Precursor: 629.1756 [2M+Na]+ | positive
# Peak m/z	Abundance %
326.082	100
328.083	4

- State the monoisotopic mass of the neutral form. 303.0929
- Composition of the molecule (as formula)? C16H17NO3S
- Instrument: Bruker timsTOF Pro 2
- Collision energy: 20 eV
- Collision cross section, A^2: 244.7
